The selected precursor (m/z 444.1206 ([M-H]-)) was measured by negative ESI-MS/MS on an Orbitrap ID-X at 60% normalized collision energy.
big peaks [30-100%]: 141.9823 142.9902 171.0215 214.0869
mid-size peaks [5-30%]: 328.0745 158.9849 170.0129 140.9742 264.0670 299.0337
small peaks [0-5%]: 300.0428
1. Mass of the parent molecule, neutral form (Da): 445.1292
2. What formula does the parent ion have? C23H23ClNO6-
3. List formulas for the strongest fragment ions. 328.0745 C18H15ClNO3-; 300.0428 C16H11ClNO3-; 214.0869 C13H12NO2-; 171.0215 C8H8ClO2-; 170.0129 C8H7ClO2-
4. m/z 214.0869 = C13H12NO2-
5. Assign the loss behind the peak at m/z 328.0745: C5H8O3
6. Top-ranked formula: C23H24ClNO6
7. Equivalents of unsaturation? 12
8. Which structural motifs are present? carboxylic acid, ketone, benzene ring, aryl chloride
9. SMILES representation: CCOc1cc(C2C3=C(CCCC3=O)NC3=C2C(=O)CCC3)cc(Cl)c1OCC(=O)O
